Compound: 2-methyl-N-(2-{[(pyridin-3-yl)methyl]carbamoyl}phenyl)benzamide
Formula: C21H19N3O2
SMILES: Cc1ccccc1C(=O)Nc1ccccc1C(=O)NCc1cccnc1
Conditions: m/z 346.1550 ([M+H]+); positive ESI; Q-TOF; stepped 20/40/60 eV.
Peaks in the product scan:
"91.0548","56" <C7H7+>
"109.0766","22" <C6H9N2+>
"119.0498","100" <C8H7O+>
"146.0242","7" <C8H4NO2+>
"238.0869","51" <C15H12NO2+>
"346.1557","2" <C21H20N3O2+>
Collision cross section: 174.3
